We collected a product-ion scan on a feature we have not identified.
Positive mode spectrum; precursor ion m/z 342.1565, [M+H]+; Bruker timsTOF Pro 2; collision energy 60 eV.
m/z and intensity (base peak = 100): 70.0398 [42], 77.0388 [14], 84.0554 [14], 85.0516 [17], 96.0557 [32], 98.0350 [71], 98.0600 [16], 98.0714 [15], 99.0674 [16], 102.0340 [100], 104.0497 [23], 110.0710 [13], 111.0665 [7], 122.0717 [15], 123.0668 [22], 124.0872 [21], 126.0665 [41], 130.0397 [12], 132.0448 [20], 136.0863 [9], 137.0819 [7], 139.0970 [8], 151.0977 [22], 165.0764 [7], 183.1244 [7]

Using [M+H]+, the arithmetic 342.1565 - 1.0073 gives 341.1492 Da for M.
formula_candidates=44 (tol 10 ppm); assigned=C17H19N5O3; error=+1.3 ppm; rdbe=11
Peak-by-peak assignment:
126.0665 C5H8N3O+, loss of C12H12N2O2
123.0668 C5H7N4+, loss of C12H13NO3
104.0497 C7H6N+, loss of C10H14N4O3
102.0340 C7H4N+, loss of C10H16N4O3
98.0350 C3H4N3O+, loss of C14H16N2O2
96.0557 C4H6N3+, loss of C13H14N2O3
70.0398 C2H4N3+, loss of C15H16N2O3
Substructures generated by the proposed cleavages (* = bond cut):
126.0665 *OC(*)c1nncn1CC
104.0497 *c1ccc(C#N)cc1
102.0340 *c1ccc(C#N)cc1
96.0557 *c1nncn1CC
What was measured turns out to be CCn1cnnc1C1CN(C(=O)COc2ccc(C#N)cc2)CCO1, i.e. C17H19N5O3.
